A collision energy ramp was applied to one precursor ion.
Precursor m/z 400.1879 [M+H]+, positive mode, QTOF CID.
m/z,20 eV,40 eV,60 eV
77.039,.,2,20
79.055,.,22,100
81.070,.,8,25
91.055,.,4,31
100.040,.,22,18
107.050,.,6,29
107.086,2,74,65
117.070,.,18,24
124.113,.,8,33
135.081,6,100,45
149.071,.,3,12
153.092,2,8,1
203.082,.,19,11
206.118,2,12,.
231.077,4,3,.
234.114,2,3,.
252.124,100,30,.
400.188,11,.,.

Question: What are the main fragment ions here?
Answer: 206.118 C12H16NO2+, 203.082 C11H11N2O2+, 149.071 C8H9N2O+, 135.081 C9H11O+, 124.113 C8H14N+, 117.070 C9H9+, 107.086 C8H11+, 107.050 C7H7O+
Question: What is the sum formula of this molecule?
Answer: C21H25N3O5
Question: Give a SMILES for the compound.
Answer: COc1ccc(-c2noc(CCC(=O)N3C(C(=O)O)CC4CCCCC43)n2)cc1
Question: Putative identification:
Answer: 1-{3-[3-(4-methoxyphenyl)-1,2,4-oxadiazol-5-yl]propanoyl}-octahydro-1H-indole-2-carboxylic acid
